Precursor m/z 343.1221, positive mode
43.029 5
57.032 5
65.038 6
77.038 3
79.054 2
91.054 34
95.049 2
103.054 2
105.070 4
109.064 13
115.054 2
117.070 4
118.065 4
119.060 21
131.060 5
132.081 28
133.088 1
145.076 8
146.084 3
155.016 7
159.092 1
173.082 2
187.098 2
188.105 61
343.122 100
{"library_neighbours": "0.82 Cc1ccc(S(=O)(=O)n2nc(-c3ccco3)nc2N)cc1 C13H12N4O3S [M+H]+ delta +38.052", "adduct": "[M+H]+", "candidate_formulas": "C13H23FO7S (-0.1 ppm), C17H18N4O2S (-0.7 ppm), C18H24Cl2O2 (-1.5 ppm); 37 CHNOPSFCl formulas within 5 ppm", "formula": "C17H18N4O2S", "fragments": "188.105 C10H12N4+, 155.016 C7H7O2S+, 105.070 C8H9+, 91.054 C7H7+, 77.038 C6H5+", "rdbe": "11", "groups": "benzene ring", "smiles": "Cc1ccc(S(=O)(=O)n2nc(-c3ccc(C)c(C)c3)nc2N)cc1", "name": "3-(3,4-DIMETHYLPHENYL)-1-(4-METHYLBENZENESULFONYL)-1H-1,2,4-TRIAZOL-5-AMINE", "instrument": "Orbitrap ID-X, MSn scans merged into one pseudo-MS2", "collision_energy": "merged NCE 15/20/30/40/60"}
